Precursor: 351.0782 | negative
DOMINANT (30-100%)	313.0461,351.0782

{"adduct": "[M+Cl]-", "neutral_mass": "316.1091", "candidate_formulas": "C12H22ClFO6 (-0.3 ppm), C16H16F4O2 (+0.5 ppm), C11H22F2N2O2S2 (-0.9 ppm), C16H17ClN4O (-0.9 ppm), C11H14F2N6O3 (-2.4 ppm); 30 CHNOPSFCl formulas within 5 ppm", "formula": "C16H17ClN4O", "rdbe": "10", "instrument": "Orbitrap ID-X", "collision_energy": "15% (normalized)"}
